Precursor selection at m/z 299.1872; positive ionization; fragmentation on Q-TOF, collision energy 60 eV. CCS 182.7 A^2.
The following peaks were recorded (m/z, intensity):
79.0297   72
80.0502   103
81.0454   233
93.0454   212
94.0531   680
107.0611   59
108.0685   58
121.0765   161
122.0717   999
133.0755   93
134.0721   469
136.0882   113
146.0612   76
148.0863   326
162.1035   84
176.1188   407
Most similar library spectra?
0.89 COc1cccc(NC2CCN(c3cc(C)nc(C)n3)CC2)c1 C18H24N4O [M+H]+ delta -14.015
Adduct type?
[M+H]+
Possible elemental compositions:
C17H22N4O (+1.9 ppm), C13H27FO6 (+2.5 ppm), C9H26N6O3S (+4.1 ppm), C16H26O5 (+6.4 ppm); 18 CHNOPSFCl formulas within 10 ppm
Suggest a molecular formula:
C17H22N4O
Key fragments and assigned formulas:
176.1188 C10H14N3+; 148.0863 C8H10N3+; 134.0721 C7H8N3+; 122.0717 C6H8N3+; 121.0765 C7H9N2+; 94.0531 C5H6N2+; 93.0454 C5H5N2+; 81.0454 C4H5N2+
Q: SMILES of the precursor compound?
C1CN(c2ccnc(C)n2)CCC1Nc1cccc(OC)c1
Proper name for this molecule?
N-(3-methoxyphenyl)-1-(2-methylpyrimidin-4-yl)piperidin-4-amine
